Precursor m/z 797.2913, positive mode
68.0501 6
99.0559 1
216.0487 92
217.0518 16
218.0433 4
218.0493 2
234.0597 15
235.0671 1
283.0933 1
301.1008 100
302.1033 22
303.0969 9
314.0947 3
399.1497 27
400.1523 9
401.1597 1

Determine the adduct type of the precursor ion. [2M+H]+. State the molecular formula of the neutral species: C20H22N4O3S. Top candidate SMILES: CCc1nnc(C2CC(O)CN2C(=O)c2csc(Cc3ccc(C)cc3)n2)o1. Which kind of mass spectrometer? Bruker timsTOF Pro 2. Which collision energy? 60 eV. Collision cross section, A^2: 255.7.
